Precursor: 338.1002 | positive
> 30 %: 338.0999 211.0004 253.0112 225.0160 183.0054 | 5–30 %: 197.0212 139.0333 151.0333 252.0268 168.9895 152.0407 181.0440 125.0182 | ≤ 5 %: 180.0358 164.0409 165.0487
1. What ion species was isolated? [M+H]+
2. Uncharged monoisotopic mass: 337.0919
3. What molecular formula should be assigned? C15H19N3O2S2
4. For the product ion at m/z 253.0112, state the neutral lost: C5H11N
5. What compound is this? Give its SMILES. Cc1csc2nc(CSCC(=O)NC3CCCC3)cc(=O)n12
6. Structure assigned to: N-cyclopentyl-2-[({3-methyl-5-oxo-5H-[1,3]thiazolo[3,2-a]pyrimidin-7-yl}methyl)sulfanyl]acetamide
7. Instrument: Bruker timsTOF Pro 2
8. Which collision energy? stepped 20/40/60 eV
